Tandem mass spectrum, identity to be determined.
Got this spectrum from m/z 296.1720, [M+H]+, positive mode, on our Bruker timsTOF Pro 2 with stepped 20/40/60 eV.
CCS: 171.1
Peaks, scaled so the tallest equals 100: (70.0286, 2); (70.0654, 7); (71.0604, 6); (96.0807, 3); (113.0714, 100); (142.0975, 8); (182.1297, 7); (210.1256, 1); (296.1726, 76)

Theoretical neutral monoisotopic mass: 295.1644. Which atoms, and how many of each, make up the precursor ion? C13H22N5O3+. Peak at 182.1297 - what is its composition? C9H16N3O+. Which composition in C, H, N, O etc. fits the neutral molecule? C13H21N5O3. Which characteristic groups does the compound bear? alcohol; tertiary amine; urea; pyrrolidine; pyrazole. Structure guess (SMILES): Cn1cc(OC2CN(CCN3CCNC3=O)CC2O)cn1.
